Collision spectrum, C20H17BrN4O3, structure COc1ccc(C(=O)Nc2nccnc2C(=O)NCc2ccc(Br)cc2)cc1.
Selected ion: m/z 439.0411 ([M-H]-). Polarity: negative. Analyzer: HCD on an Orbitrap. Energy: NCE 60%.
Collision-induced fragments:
M/Z|Abundance
213.0534|131
212.0454|1000
151.0395|177
78.9182|428
41.9981|144
